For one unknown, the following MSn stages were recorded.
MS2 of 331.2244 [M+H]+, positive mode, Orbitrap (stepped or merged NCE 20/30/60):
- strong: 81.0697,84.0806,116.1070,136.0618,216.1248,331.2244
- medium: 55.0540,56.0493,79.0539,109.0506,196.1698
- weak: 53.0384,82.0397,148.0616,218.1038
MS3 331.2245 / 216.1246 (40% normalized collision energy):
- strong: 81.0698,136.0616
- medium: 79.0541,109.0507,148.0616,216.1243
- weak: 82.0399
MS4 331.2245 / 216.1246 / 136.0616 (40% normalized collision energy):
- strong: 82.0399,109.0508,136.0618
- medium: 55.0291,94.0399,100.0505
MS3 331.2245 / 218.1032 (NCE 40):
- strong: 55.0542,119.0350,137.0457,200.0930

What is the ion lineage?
C17H27N6O+, minus C6H13NO gives C11H14N5+, minus C6H8 gives C5H6N5+
Formula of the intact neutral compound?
C17H26N6O
Structure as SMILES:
c1nc2cncc(NCC3(N4CCC(OC)CC4)CCCC3)n2n1
